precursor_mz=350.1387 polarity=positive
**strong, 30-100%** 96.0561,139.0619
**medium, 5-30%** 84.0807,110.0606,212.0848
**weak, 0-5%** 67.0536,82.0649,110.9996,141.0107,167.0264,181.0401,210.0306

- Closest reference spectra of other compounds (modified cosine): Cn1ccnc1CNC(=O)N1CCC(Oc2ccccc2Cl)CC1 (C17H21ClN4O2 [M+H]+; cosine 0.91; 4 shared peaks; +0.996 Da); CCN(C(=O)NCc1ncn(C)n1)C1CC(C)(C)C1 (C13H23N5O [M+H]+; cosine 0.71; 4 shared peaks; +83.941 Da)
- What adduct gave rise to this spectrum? [M+H]+
- Neutral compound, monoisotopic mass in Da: 349.1306
- Anyone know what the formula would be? C16H20ClN5O2
- What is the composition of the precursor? C16H21ClN5O2+
- Key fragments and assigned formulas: 212.0848 C11H15ClNO+, 139.0619 C5H7N4O+, 110.0606 C6H8NO+, 96.0561 C4H6N3+, 84.0807 C5H10N+
- Precursor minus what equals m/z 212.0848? C5H6N4O
- Putative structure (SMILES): Cn1ncnc1CNC(=O)N1CCC(Oc2ccccc2Cl)CC1
- Instrument: Bruker timsTOF Pro 2
- Which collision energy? 40 eV
- CCS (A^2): 177.8
